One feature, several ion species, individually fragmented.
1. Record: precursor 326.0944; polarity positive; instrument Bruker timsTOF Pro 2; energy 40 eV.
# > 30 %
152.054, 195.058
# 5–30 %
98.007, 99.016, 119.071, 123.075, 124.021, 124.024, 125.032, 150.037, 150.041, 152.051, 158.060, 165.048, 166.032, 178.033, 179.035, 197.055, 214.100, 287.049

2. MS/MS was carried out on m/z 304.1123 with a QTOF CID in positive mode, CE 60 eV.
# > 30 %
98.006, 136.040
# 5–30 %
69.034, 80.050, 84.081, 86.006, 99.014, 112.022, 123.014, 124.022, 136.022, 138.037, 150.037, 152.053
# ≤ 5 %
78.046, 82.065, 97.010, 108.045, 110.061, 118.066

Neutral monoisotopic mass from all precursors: 303.1052 from 326.0944 as [M+Na]+, 303.1050 from 304.1123 as [M+H]+.
{"formula": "C15H17N3O2S", "fragments": "from the [M+Na]+ precursor, 195.058 C9H11N2OS+, 178.033 C9H8NOS+, 152.054 C8H10NS+, 124.021 C6H6NS+, 98.007 C4H4NS+", "smiles": "O=C(c1cc(C2CC2)on1)N1CCCCC1c1nccs1"}
